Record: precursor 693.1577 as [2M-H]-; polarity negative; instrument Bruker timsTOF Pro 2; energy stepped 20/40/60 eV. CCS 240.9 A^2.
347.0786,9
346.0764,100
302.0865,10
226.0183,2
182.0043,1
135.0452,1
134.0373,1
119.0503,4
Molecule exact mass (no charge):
347.0827
Neutral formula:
C17H17NO5S
Top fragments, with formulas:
346.0764 C17H16NO5S-; 302.0865 C16H16NO3S-; 119.0503 C8H7O-
functional_groups:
carboxylic acid, sulfonamide, benzene ring
What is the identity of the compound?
3-[2-(2,3-dihydro-1-benzofuran-5-sulfonamido)ethyl]benzoic acid
SMILES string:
O=S(=O)(NCCc1cccc(C(=O)O)c1)c1ccc2c(c1)CCO2
